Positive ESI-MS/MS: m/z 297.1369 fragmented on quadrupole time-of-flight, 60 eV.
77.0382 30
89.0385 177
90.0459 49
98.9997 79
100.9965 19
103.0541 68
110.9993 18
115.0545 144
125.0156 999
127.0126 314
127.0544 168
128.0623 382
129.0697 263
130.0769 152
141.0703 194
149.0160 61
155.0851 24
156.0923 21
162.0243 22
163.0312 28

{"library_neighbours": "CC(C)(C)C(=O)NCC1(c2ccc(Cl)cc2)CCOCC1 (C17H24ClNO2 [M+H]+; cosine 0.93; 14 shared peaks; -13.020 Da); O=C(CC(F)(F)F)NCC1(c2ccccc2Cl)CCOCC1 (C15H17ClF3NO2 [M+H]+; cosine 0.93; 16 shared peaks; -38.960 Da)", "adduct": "[M+H]+", "formula": "C15H21ClN2O2", "fragments": "141.0703 C11H9+, 130.0769 C10H10+, 129.0697 C10H9+, 128.0623 C10H8+, 127.0544 C10H7+, 125.0156 C7H6Cl+, 115.0545 C9H7+, 89.0385 C7H5+", "diagnostic_ions": "125.0156 = chlorobenzyl, 77.0382 = phenyl", "smiles": "CCNC(=O)NCC1(c2cccc(Cl)c2)CCOCC1"}
